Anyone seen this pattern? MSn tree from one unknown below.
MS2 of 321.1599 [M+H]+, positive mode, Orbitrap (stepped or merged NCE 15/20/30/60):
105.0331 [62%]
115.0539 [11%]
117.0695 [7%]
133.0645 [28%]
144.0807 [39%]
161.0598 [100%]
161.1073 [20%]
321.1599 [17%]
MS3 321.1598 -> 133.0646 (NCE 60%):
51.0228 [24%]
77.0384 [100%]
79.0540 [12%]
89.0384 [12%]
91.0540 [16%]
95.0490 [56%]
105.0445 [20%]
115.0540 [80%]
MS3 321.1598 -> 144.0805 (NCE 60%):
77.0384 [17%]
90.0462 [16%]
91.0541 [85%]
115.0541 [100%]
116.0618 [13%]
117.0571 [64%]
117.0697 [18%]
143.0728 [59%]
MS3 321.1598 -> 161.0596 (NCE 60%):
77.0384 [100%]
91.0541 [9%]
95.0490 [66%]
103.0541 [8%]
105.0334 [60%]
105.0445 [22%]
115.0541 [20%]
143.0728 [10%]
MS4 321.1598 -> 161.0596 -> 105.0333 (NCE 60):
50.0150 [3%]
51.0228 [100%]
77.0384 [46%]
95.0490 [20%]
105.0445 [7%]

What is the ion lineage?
C20H21N2O2+ -(C11H12N2O)-> C9H9O+
C20H21N2O2+ -(C10H11NO2)-> C10H10N+
C20H21N2O2+ -(C10H12N2)-> C10H9O2+ -(C3H4O)-> C7H5O+
Empirical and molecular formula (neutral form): C20H20N2O2
Enter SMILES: c1ccccc1C(=O)CCC(=O)NCCc1c[nH]c2ccccc12
